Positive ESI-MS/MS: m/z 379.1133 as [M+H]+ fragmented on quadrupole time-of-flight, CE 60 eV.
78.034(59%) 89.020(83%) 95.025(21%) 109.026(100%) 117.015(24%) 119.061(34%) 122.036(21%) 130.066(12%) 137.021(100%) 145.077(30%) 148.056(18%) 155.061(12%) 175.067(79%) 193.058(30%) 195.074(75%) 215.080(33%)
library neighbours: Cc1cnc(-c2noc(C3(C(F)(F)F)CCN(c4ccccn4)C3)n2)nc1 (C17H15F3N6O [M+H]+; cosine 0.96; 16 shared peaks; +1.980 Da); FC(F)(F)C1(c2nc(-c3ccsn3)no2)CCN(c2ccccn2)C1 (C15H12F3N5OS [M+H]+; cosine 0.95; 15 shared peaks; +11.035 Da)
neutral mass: 378.1052
formula: C16H13F3N6O2
fragments: 215.080 C10H10F3N2+; 175.067 C10H8FN2+; 109.026 C4H4F3+; 89.020 C4H3F2+; 78.034 C5H4N+
rdbe: 12
groups: pyridine; pyrrolidine; pyrimidine; trifluoromethyl
smiles: Oc1cc(-c2noc(C3(C(F)(F)F)CCN(c4ccccn4)C3)n2)ncn1
